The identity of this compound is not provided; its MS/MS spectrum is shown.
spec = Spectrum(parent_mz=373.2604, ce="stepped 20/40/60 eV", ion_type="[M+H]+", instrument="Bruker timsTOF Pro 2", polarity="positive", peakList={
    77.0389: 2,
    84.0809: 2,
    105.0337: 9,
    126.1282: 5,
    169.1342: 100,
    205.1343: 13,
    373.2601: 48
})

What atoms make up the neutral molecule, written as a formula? C21H32N4O2. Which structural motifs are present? amide, tertiary amine, urea, benzene ring, piperidine. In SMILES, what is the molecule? CN1CCC(CCNC(=O)N2CCC(NC(=O)c3ccccc3)CC2)CC1.
